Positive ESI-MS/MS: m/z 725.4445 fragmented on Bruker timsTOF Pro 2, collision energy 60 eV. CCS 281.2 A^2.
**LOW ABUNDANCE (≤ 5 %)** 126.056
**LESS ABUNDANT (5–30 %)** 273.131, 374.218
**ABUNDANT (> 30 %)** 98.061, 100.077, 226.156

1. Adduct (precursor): [2M+Na]+
2. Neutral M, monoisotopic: 351.2270
3. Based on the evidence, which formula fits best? C17H29N5O3
4. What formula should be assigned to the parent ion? C34H58N10NaO6+
5. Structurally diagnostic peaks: 100.077 = methylene-morpholinium
6. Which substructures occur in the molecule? amide, tertiary amine, piperazine, morpholine
7. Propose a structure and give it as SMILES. CC(C)(C)c1nc(CN2CCN(C(=O)CN3CCOCC3)CC2)no1
8. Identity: 1-{4-[(5-tert-butyl-1,2,4-oxadiazol-3-yl)methyl]piperazin-1-yl}-2-(morpholin-4-yl)ethan-1-one
